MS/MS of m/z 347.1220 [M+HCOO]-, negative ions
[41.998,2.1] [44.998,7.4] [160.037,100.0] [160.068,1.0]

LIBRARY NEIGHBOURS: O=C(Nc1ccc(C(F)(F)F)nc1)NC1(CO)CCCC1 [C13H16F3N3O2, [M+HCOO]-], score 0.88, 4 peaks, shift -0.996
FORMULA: C14H17F3N2O2
PRECURSOR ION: C15H18F3N2O4-
SMILES: C1CC1C(O)CCNC(=O)Nc1cccc(C(F)(F)F)c1
INSTRUMENT: Orbitrap ID-X
COLLISION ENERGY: 60% (normalized)
